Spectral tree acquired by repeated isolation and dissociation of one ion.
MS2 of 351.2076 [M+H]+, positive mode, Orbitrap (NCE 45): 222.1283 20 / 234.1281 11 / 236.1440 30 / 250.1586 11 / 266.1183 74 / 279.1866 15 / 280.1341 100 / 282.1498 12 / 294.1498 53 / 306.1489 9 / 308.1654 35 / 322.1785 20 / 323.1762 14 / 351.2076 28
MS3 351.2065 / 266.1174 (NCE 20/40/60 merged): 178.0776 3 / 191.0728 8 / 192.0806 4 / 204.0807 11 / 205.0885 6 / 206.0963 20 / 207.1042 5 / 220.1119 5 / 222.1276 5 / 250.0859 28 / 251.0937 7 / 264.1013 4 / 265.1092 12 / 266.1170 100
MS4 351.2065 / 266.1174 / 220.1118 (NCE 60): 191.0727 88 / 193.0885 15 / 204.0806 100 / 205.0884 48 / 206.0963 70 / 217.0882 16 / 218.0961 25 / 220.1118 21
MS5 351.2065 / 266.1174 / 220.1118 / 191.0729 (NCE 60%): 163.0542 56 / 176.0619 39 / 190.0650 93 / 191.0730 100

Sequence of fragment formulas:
C22H27N2O2+, minus C5H11N gives C17H16NO2+, minus CH2O2 gives C16H14N+, minus C2H5 gives C14H9N+
Molecular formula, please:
C22H26N2O2
Tentative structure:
CCOC(=O)C1=CC2(CC)CCCN3CCc4c(n1c1ccccc41)C32
Structure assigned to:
vinpocetine
